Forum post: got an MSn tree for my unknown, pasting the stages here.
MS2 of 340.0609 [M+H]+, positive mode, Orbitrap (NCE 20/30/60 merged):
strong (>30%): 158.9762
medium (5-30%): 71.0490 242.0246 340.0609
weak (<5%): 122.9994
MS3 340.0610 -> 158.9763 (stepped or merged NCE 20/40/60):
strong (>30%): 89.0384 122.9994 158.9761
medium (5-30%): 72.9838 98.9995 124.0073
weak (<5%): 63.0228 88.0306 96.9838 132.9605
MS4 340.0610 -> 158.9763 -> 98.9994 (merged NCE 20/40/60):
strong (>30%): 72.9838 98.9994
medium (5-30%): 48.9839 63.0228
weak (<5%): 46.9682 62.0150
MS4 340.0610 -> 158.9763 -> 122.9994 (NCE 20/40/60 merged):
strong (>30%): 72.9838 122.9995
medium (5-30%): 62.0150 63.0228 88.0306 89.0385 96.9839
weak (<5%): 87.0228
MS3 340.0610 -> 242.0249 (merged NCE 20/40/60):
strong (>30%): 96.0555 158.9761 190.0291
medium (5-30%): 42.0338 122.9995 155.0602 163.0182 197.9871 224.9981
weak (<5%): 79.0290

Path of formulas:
C15H16Cl2N3O2+ -(C8H11N3O2)-> C7H5Cl2+ -(C2HCl)-> C5H4Cl+
C15H16Cl2N3O2+ -(C8H11N3O2)-> C7H5Cl2+ -(ClH)-> C7H4Cl+
C15H16Cl2N3O2+ -(C5H6O2)-> C10H10Cl2N3+
FORMULA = C15H15Cl2N3O2
SMILES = O=C(Nc1cnn(Cc2ccc(Cl)c(Cl)c2)c1)C1CCCO1
